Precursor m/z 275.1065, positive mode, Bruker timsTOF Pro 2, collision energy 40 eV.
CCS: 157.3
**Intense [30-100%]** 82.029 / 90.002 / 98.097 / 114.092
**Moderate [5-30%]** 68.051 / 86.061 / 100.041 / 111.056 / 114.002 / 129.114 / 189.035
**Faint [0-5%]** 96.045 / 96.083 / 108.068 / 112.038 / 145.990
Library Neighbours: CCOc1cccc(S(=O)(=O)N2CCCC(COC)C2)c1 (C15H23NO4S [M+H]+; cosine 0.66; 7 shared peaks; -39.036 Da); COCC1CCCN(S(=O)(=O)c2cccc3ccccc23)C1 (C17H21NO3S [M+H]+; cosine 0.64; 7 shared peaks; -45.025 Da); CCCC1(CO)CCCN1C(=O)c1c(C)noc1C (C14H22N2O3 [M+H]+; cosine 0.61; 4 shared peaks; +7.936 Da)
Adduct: [M+H]+
Formula: C11H18N2O4S
Fragments: 129.114 C7H15NO+; 114.092 C6H12NO+; 114.002 C4H4NOS+; 98.097 C6H12N+; 90.002 C2H4NOS+; 86.061 C4H8NO+; 82.029 C4H4NO+; 68.051 C4H6N+
Groups: sulfonamide, morpholine
Smiles: CC(C)C1CN(S(=O)(=O)Cc2ccon2)CCO1
Name: 4-[(1,2-oxazol-3-yl)methanesulfonyl]-2-(propan-2-yl)morpholine
